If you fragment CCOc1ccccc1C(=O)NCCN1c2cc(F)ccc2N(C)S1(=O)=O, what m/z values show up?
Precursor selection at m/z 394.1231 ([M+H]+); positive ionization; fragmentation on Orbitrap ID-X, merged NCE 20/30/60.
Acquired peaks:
|peak_mz|Relative|Ion|
|---:|---:|---:|
|55.018|3|C3H3O+|
|91.054|3|C7H7+|
|93.070|8|C7H9+|
|103.054|5|C8H7+|
|121.028|30|C7H5O2+|
|121.065|44|C8H9O+|
|131.049|9|C9H7O+|
|149.060|100|C9H9O2+|
|165.082|10|C9H10FN2+|
|394.123|8|C18H21FN3O4S+|
